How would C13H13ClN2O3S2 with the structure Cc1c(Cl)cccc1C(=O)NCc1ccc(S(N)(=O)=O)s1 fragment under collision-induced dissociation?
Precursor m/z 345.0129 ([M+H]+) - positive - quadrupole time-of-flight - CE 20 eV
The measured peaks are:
faint [<5%]: 264.025 [C13H11ClNOS+], 345.014 [C13H14ClN2O3S2+], 113.006
moderate [5-30%]: 112.022 [C5H6NS+]
intense [>30%]: 153.011, 175.984 [C5H6NO2S2+], 280.020
